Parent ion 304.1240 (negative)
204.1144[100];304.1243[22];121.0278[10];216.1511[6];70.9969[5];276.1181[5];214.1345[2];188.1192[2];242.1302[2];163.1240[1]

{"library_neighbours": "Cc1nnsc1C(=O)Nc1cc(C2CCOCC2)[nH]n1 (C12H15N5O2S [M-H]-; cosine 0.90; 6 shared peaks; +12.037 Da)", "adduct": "[M-H]-", "neutral_mass": "305.1310", "candidate_formulas": "C14H19N5OS (+0.8 ppm), C9H22F2N3O4P (-1.1 ppm), C13H23NO5S (+5.2 ppm), C16H20ClN3O (+5.9 ppm), C14H16FN5O2 (+8.1 ppm); 27 CHNOPSFCl formulas within 10 ppm", "formula": "C14H19N5OS", "precursor_ion": "C14H18N5OS-", "groups": "amide, pyrazole", "smiles": "Cc1nnsc1C(=O)Nc1cc(CC2CCCCC2)n[nH]1", "instrument": "Bruker timsTOF Pro 2", "collision_energy": "20/40/60 eV combined", "ccs": "179.4"}
